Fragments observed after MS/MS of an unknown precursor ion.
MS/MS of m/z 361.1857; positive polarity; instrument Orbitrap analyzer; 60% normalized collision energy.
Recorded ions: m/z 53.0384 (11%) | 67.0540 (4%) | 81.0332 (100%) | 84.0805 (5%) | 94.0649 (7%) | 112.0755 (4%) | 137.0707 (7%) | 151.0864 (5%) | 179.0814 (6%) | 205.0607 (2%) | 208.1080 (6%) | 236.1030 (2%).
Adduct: [M+H]+
Chemical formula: C18H24N4O4
What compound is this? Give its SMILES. CCn1c(N2CCCC(C(=O)NCc3ccco3)C2)cc(=O)n(C)c1=O
Record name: 1-(3-ETHYL-1-METHYL-2,6-DIOXO-1,2,3,6-TETRAHYDROPYRIMIDIN-4-YL)-N-[(FURAN-2-YL)METHYL]PIPERIDINE-3-CARBOXAMIDE
